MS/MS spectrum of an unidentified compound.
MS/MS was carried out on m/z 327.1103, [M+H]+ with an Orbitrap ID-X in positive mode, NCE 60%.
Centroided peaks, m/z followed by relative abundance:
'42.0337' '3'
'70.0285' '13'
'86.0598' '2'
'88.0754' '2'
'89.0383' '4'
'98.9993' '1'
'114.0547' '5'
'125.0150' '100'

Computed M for [M+H]+: 327.1103 - 1.0073 = 326.1030
Mass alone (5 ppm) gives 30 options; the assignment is C15H19ClN2O4, error -1.0 ppm, RDBE 7.
Breaking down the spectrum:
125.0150 C7H6Cl+, loss of C8H14N2O4; chlorobenzyl
114.0547 C5H8NO2+, loss of C10H12ClNO2
89.0383 C7H5+, loss of C8H15ClN2O4
70.0285 C3H4NO+, loss of C12H16ClNO3
Substructure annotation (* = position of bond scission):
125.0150 *Cc1ccc(Cl)cc1
114.0547 *C(=O)N1CCOCC1
89.0383 *Cc1ccc(*)cc1
The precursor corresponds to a C15H19ClN2O4 species with structure O=C(O)CCN(Cc1ccc(Cl)cc1)C(=O)N1CCOCC1.
